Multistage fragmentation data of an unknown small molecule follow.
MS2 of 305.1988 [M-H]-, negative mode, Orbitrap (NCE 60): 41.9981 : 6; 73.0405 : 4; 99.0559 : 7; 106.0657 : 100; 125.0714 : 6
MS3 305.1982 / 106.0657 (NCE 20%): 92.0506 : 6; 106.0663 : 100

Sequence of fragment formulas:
C16H25N4O2-, minus C9H17N3O2 gives C7H8N-
1. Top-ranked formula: C16H26N4O2
2. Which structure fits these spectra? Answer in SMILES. CC(C)C(N)C(=O)NCC(=O)NCCN(C)c1ccccc1
